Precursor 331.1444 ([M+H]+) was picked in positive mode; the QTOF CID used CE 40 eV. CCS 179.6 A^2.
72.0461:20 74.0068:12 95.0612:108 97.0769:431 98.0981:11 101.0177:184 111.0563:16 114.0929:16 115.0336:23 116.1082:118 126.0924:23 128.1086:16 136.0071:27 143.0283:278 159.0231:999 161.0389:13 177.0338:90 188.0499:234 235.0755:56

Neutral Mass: 330.1362
Candidate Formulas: C10H23FN4O5S (-0.6 ppm), C14H28Cl2O4 (+2.0 ppm), C13H22N4O4S (+2.9 ppm), C9H21F2N6O3P (-2.9 ppm), C11H19FN8OS (-4.6 ppm); 58 CHNOPSFCl formulas within 10 ppm
Formula: C13H22N4O4S
Smiles: CCC1CN(C(=O)CNS(=O)(=O)c2cn(C)c(C)n2)CCO1
